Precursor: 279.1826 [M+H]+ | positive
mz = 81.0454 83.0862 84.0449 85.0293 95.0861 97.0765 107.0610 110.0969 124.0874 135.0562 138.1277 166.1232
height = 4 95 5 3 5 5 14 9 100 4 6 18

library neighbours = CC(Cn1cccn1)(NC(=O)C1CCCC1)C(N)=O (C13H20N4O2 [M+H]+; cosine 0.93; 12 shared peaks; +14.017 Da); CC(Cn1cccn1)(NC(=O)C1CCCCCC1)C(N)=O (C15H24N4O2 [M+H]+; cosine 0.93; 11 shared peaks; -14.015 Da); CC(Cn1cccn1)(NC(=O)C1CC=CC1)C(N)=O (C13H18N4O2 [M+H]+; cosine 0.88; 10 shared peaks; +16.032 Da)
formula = C14H22N4O2
fragments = 166.1232 C10H16NO+, 138.1277 C9H16N+, 124.0874 C6H10N3+, 110.0969 C7H12N+, 107.0610 C6H7N2+, 97.0765 C5H9N2+, 95.0861 C7H11+, 83.0862 C6H11+
smiles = N(C(=O)C1CCCCC1)C(C)(Cn1cccn1)C(N)=O
instrument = Bruker timsTOF Pro 2
collision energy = 40 eV
ccs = 165.8
